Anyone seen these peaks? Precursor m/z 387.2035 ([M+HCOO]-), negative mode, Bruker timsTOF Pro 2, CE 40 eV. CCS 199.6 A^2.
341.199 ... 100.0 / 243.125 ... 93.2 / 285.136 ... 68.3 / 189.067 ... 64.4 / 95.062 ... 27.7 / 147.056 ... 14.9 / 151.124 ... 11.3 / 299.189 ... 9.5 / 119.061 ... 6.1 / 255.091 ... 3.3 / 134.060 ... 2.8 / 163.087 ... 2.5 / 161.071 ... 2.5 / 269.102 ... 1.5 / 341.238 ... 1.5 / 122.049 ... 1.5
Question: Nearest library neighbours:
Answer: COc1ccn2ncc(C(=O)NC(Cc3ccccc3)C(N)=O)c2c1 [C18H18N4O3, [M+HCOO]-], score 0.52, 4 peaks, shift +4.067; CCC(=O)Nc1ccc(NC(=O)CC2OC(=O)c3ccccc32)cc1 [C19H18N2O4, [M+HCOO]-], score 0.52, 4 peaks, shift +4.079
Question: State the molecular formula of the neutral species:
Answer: C19H26N4O2
Question: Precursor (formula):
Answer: C20H27N4O4-
Question: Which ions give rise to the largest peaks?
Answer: 341.199 C19H25N4O2-; 299.189 C17H23N4O-; 285.136 C15H17N4O2-; 243.125 C13H15N4O-; 189.067 C10H9N2O2-; 151.124 C9H15N2-; 147.056 C8H7N2O-; 95.062 C5H7N2-
Question: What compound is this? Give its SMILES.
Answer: CCc1c(C(=O)NCc2cccc(NC(C)=O)c2)cnn1C(C)(C)C
